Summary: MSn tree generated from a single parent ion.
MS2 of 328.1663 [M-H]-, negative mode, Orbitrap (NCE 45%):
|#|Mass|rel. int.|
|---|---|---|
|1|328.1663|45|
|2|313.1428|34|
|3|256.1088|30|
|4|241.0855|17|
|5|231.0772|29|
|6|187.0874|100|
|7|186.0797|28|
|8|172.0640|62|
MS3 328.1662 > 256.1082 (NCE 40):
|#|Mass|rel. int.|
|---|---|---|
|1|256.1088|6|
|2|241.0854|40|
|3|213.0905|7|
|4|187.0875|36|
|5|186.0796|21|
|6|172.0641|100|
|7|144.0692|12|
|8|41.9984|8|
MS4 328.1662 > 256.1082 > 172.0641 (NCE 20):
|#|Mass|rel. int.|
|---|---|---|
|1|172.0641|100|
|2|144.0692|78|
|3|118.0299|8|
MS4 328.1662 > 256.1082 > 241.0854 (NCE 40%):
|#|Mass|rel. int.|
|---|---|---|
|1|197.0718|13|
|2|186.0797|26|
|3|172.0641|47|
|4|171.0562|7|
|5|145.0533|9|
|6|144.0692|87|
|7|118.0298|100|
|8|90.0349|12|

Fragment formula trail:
C18H22N3O3- -(C4H8O)-> C14H14N3O2- -(C4H6NO)-> C10H8N2O-
C18H22N3O3- -(C4H8O)-> C14H14N3O2- -(CH3)-> C13H11N3O2-
1. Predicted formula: C18H23N3O3
2. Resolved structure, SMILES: COc1cccc(-c2nc(C(=O)N3CCOCC3(C)C)c(C)[nH]2)c1
